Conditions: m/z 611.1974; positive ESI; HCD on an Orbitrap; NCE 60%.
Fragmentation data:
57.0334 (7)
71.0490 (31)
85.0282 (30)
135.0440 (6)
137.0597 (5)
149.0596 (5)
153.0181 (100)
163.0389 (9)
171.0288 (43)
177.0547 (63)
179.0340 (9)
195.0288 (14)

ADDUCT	[M+H]+
PRECURSOR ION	C28H35O15+
FRAGMENTS	195.0288 C9H7O5+; 179.0340 C9H7O4+; 177.0547 C10H9O3+; 171.0288 C7H7O5+; 163.0389 C9H7O3+; 153.0181 C7H5O4+; 85.0282 C4H5O2+; 71.0490 C4H7O+
FORMULA	C28H34O15
CLASS	Flavonoids / Flavonoid glycosides
NP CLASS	Shikimates and Phenylpropanoids / Flavonoids
NAME	Neohesperidin
SMILES	COc1ccc(C2CC(=O)c3c(O)cc(OC4OC(CO)C(O)C(O)C4OC4OC(C)C(O)C(O)C4O)cc3O2)cc1O
